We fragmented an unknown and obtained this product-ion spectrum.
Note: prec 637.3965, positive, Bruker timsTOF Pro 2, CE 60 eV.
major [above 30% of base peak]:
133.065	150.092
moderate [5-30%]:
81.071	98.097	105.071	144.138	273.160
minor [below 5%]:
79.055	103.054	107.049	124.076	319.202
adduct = [2M+H]+
neutral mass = 318.1943
formula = C18H26N2O3
smiles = CCOC1CC(CCNC(=O)NC2COc3ccccc3C2)C1
